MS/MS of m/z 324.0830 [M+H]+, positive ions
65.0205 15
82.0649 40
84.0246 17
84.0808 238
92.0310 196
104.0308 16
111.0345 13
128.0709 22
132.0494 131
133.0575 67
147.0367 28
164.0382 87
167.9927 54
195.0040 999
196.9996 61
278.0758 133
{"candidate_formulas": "C19H11F2NO2 (-0.2 ppm), C11H21ClF3NS2 (+0.4 ppm), C11H15F2N3O4S (+1.8 ppm), C12H18ClNO7 (-4.5 ppm), C9H19ClFNO8 (-8.0 ppm); 75 CHNOPSFCl formulas within 10 ppm", "formula": "C11H15F2N3O4S", "groups": "carboxylic acid, sulfonamide, piperidine, pyrazole", "smiles": "O=C(O)C1CCCCN1S(=O)(=O)c1cnn(CC(F)F)c1", "instrument": "Bruker timsTOF Pro 2", "collision_energy": "40 eV", "ccs": "168.1"}
